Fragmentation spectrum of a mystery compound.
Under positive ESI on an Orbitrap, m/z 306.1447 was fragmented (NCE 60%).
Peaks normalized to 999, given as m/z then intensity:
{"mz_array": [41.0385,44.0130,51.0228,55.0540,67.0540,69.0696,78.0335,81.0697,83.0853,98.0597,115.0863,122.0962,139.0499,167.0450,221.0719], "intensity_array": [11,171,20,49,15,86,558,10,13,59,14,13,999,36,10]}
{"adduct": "[M+H]+", "neutral_mass": "305.1376", "fragments": "98.0597 C5H8NO+, 78.0335 C5H4N+, 69.0696 C5H9+, 55.0540 C4H7+, 44.0130 CH2NO+", "formula": "C15H19N3O4", "smiles": "NC(=O)c1ccc(C(=O)N2CCC(CCC(=O)O)CC2)nc1"}
